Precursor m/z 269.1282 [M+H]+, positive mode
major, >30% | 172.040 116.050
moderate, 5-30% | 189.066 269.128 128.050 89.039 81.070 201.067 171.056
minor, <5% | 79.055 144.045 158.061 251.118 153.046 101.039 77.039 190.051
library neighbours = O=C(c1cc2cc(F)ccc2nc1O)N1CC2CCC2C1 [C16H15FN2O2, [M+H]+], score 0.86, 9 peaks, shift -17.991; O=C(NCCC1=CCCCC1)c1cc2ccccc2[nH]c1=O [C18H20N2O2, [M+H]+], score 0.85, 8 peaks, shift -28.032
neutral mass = 268.1212
formula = C16H16N2O2
fragments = 189.066 C10H9N2O2+, 172.040 C10H6NO2+, 128.050 C9H6N+, 116.050 C8H6N+, 81.070 C6H9+
name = N-({bicyclo[2.1.0]pentan-5-yl}methyl)-2-oxo-1,2-dihydroquinoline-3-carboxamide
smiles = O=C(NCC1C2CCC21)c1cc2ccccc2[nH]c1=O
instrument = Bruker timsTOF Pro 2
collision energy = stepped 20/40/60 eV
ccs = 161.5
